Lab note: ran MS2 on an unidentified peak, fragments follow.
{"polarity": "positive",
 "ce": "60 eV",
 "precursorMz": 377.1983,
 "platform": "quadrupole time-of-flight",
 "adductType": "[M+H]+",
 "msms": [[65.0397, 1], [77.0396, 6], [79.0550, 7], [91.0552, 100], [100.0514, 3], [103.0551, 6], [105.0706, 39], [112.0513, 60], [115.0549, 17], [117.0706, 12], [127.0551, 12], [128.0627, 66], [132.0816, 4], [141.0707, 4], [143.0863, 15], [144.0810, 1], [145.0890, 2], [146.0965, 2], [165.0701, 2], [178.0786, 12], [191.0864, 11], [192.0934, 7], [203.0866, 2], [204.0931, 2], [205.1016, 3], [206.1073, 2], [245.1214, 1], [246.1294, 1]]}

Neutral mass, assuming [M+H]+: 377.1983 - 1.0073 = 376.1910 Da.
With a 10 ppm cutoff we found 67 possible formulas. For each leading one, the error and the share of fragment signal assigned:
C19H25FN4O3 -0.1 ppm, 95%
C13H26FN8O2P +2.6 ppm, 98%
C22H24N4O2 +2.9 ppm, 96%
Equal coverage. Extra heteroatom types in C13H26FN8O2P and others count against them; C22H24N4O2 stands (+2.9 ppm, RDBE 13).
Product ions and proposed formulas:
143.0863 C11H11+, loss of C11H14N4O2
128.0627 C10H8+, loss of C12H17N4O2
127.0551 C10H7+, loss of C12H18N4O2
115.0549 C9H7+, loss of C13H18N4O2
112.0513 C4H6N3O+, loss of C18H19NO
105.0706 C8H9+, loss of C14H16N4O2
91.0552 C7H7+, loss of C15H18N4O2; benzyl/tropylium
Rough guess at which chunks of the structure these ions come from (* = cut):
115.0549 *C(C)C(*)c1ccccc1
112.0513 *Cn1ncn(C)c1=O
105.0706 *CCc1ccccc1*
The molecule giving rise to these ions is CC1C(c2ccccc2)c2ccccc2CCN1C(=O)Cn1ncn(C)c1=O (C22H24N4O2).
